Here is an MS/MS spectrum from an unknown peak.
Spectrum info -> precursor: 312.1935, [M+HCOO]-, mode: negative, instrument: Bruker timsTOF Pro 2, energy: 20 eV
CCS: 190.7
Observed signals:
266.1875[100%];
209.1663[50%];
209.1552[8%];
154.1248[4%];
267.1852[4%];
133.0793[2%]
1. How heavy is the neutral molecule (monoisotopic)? 267.1947
2. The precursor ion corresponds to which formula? C15H26N3O4-
3. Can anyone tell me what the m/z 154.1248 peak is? C9H16NO-
4. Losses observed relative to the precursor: CH2O2 (formic acid from the adduct) to 266.1875
5. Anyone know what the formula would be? C14H25N3O2
6. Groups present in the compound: amide; urea
7. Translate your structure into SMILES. CNC(=O)NC1CN(C(=O)C2(CC(C)C)CCC2)C1
